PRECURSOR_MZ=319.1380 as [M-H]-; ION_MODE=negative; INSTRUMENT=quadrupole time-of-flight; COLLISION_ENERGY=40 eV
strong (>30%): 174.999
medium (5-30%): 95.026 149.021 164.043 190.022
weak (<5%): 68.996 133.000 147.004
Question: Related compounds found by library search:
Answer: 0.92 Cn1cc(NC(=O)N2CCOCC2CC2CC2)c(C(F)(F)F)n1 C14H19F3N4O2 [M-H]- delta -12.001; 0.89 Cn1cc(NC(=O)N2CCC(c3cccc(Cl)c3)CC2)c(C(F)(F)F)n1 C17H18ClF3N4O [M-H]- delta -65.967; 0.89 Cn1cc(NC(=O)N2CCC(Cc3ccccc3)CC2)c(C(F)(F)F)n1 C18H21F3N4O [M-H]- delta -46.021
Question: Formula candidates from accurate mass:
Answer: C13H19F3N4O2 (-2.3 ppm), C11H18F6N4 (+5.3 ppm), C17H27Cl2F (-6.6 ppm), C18H21FO4 (+9.0 ppm); 38 CHNOPSFCl formulas within 10 ppm
Question: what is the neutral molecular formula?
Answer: C13H19F3N4O2
Question: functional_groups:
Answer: alcohol; urea; pyrazole; trifluoromethyl
Question: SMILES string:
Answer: CC(C)(O)CN(C(=O)Nc1cn(C)nc1C(F)(F)F)C1CC1
